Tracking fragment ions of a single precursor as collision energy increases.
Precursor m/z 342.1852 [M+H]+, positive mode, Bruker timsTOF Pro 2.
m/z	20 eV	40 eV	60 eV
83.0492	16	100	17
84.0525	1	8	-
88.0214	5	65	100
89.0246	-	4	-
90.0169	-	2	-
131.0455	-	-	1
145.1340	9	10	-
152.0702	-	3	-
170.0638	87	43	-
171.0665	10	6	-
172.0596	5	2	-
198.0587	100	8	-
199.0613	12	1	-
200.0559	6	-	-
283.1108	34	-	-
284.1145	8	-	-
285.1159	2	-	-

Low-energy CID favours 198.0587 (C9H12NO2S+), whereas high-energy CID favours 88.0214 (C3H6NS+).
Q: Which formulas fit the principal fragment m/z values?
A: 283.1108 C13H19N2O3S+; 198.0587 C9H12NO2S+; 170.0638 C8H12NOS+; 145.1340 C7H17N2O+; 88.0214 C3H6NS+; 83.0492 C5H7O+
Q: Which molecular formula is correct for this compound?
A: C16H27N3O3S
Q: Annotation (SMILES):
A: C(=O)(CN(CC)C(=O)C1CSCN1C(=O)C1CCC1)NC(C)C
